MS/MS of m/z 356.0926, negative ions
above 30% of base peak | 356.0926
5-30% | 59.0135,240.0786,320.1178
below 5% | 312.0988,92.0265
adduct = [M-H]-
formula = C16H21Cl2N3O2
fragments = 320.1178 C16H19ClN3O2-, 240.0786 C13H10N3O2-, 59.0135 C2H3O2-
neutral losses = ClH (hydrogen chloride) to 320.1178
diagnostic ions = 59.0135 = acetate or sugar cross-ring ion
smiles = C(=O)(O)CCCc1nc2cc(N(CCCl)CCCl)ccc2n1C
name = Bendamustine
instrument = Orbitrap ID-X
collision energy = NCE 20/30/60 merged
